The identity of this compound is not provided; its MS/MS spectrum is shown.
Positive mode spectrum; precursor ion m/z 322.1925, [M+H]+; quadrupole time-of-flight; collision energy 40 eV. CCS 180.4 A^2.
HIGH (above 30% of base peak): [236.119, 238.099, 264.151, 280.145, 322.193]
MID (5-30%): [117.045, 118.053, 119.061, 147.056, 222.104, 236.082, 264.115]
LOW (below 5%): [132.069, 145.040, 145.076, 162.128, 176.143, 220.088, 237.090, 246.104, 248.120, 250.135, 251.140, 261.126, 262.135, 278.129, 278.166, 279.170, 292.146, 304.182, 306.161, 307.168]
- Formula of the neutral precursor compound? C20H23N3O
- Identify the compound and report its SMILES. CC(C)c1cccc(C(C)C)c1NC(=O)c1ccc2nccn2c1
